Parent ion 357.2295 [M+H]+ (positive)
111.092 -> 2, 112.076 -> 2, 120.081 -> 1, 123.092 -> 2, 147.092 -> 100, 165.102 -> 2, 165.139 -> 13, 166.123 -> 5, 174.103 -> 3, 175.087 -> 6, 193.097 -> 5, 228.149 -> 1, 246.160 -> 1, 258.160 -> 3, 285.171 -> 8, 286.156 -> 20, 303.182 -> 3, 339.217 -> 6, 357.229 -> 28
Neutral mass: 356.2212. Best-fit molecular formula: C20H28N4O2. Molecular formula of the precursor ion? C20H29N4O2+. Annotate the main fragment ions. 339.217 C20H27N4O+, 286.156 C16H20N3O2+, 285.171 C16H21N4O+, 193.097 C10H13N2O2+, 175.087 C10H11N2O+, 166.123 C10H16NO+, 165.139 C10H17N2+, 147.092 C9H11N2+. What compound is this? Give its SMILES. O=C(NCC1CC1)C1CCCN(C(=O)c2cc(N3CCCC3)ccn2)C1. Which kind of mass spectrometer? Bruker timsTOF Pro 2. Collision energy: 40 eV. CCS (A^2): 194.7.
